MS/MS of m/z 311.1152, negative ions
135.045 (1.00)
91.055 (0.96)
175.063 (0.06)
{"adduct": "[M-H]-", "formula": "C16H16N4O3", "precursor_ion": "C16H15N4O3-", "smiles": "Cc1ccccc1C(=O)OCCc1c(C)[nH]c2ncnn2c1=O", "instrument": "Bruker timsTOF Pro 2", "collision_energy": "40 eV", "ccs": "247.9"}
